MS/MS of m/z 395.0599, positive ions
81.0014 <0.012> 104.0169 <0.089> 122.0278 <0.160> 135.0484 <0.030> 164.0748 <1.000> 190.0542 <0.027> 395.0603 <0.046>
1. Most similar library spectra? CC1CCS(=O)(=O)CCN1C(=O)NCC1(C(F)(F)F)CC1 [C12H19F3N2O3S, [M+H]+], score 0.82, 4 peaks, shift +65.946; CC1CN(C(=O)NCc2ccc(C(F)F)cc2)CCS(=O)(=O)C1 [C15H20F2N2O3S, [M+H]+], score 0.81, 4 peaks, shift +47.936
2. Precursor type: [M+H]+
3. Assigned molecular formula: C15H20Cl2N2O4S
4. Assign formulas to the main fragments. 164.0748 C6H14NO2S+; 135.0484 C5H11O2S+; 122.0278 C3H8NO2S+; 104.0169 C3H6NOS+
5. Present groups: sulfone, urea, benzene ring, aryl chloride
6. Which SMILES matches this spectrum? C1CN(C(=O)NCCOc2ccc(Cl)c(Cl)c2)CCC(C)S1(=O)=O
7. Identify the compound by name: N-[2-(3,4-dichlorophenoxy)ethyl]-7-methyl-1,1-dioxo-1lambda6,4-thiazepane-4-carboxamide
8. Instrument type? Bruker timsTOF Pro 2
9. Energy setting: 20/40/60 eV combined
10. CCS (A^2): 186.3
